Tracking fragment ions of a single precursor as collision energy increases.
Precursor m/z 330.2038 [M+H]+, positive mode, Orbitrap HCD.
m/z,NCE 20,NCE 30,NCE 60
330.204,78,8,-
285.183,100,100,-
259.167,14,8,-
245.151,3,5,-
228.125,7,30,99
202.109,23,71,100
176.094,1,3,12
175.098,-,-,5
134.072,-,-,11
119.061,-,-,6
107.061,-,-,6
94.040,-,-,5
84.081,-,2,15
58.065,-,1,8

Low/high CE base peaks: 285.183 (C15H21N6+) / 202.109 (C10H12N5+).
{"fragments": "285.183 C15H21N6+, 259.167 C13H19N6+, 228.125 C12H14N5+, 202.109 C10H12N5+, 176.094 C8H10N5+, 134.072 C7H8N3+, 84.081 C5H10N+", "formula": "C16H23N7O", "smiles": "Cc1cc(-n2cccn2)nc(N2CCN(C(C)(C)C(N)=O)CC2)n1"}
